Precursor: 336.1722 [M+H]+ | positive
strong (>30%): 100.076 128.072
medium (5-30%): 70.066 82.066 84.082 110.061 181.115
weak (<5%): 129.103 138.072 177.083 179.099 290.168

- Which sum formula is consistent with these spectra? C17H22FN3O3
- Main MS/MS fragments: 128.072 C6H10NO2+; 100.076 C5H10NO+; 84.082 C5H10N+
- Motif-indicating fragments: 70.066 = pyrrolinium (proline/pyrrolidine immonium)
- Count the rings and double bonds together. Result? 8
- Which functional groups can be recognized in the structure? carboxylic acid; amide; tertiary amine; aniline nitrogen; benzene ring; piperazine; pyrrolidine
- Connectivity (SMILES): O=C(O)C1CCCN1CC(=O)N1CCN(c2ccccc2F)CC1
- MS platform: Bruker timsTOF Pro 2
- Which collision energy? 40 eV
- Collision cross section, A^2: 184.6
